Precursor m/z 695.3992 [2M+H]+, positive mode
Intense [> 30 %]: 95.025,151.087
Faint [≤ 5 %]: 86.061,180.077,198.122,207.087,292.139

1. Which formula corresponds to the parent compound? C17H25N5O3
2. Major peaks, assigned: 198.122 C9H16N3O2+; 180.077 C8H10N3O2+; 151.087 C8H11N2O+; 95.025 C4H3N2O+
3. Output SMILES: CC(C)c1nnc(C2COCCN2C(=O)c2cnn(C(C)(C)C)c2)o1
4. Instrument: Bruker timsTOF Pro 2
5. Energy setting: 60 eV
6. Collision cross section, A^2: 258.1
